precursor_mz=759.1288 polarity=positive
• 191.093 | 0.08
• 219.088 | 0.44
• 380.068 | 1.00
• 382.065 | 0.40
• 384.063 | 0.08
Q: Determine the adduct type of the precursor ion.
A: [2M+H]+
Q: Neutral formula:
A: C16H15Cl2N5O2
Q: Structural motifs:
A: amide; benzene ring; pyrrolidine; aryl chloride
Q: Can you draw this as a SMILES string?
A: Nc1nccnc1C(=O)N1CCCC1C(=O)Nc1cc(Cl)cc(Cl)c1
Q: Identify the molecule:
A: 1-(3-aminopyrazine-2-carbonyl)-N-(3,5-dichlorophenyl)pyrrolidine-2-carboxamide
Q: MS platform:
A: Bruker timsTOF Pro 2
Q: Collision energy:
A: 20 eV
Q: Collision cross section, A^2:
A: 257.2
